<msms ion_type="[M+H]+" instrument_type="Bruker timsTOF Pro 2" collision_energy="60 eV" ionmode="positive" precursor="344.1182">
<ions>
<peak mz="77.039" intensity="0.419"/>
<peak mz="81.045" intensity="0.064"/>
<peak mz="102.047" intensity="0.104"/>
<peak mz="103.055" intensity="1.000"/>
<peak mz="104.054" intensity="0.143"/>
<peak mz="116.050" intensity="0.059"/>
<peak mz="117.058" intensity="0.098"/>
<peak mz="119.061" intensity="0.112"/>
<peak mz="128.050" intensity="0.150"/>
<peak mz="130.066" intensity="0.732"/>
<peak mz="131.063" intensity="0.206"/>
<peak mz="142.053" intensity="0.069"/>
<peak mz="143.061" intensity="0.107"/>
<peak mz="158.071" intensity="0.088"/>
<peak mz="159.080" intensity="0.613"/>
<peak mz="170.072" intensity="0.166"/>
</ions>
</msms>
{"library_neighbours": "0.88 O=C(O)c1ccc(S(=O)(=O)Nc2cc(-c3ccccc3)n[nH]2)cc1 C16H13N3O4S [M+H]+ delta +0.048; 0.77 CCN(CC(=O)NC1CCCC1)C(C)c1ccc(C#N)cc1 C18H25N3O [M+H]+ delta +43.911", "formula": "C16H17N5O2S", "fragments": "158.071 C9H8N3+, 143.061 C9H7N2+, 142.053 C9H6N2+, 128.050 C9H6N+, 119.061 C7H7N2+, 81.045 C4H5N2+, 77.039 C6H5+", "diagnostic_ions": "77.039 = phenyl", "smiles": "O=S(=O)(Nc1cc(-c2ccccc2)n[nH]1)c1cnn(C2CCC2)c1"}
